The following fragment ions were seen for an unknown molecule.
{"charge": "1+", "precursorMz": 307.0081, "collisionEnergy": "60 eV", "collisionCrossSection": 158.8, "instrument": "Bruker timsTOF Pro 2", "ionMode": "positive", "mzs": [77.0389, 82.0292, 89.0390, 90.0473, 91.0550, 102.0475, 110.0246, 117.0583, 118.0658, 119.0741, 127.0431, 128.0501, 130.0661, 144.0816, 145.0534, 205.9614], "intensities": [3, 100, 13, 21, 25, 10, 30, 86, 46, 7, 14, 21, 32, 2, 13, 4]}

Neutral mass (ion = [M+H]+): 307.0081 - 1.0073 = 306.0008 Da.
Allowing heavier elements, C13H11BrN2O2 fits at +1.4 ppm (RDBE 9).
Peak-by-peak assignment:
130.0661 C9H8N+, loss of C4H4BrNO2
118.0658 C8H8N+, loss of C5H4BrNO2
117.0583 C8H7N+, loss of C5H5BrNO2
110.0246 C5H4NO2+, loss of C8H8BrN
91.0550 C7H7+, loss of C6H5BrN2O2; benzyl/tropylium
90.0473 C7H6+, loss of C6H6BrN2O2
82.0292 C4H4NO+, loss of C9H8BrNO
Q: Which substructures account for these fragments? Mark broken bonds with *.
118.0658 *c1ccc2c(c1)N(*)CC2
117.0583 *c1ccc2c(c1)N(*)CC2
110.0246 *C(=O)c1cc(C)no1
82.0292 *c1cc(C)no1
What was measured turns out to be Cc1cc(C(=O)N2CCc3ccc(Br)cc32)on1, i.e. C13H11BrN2O2.
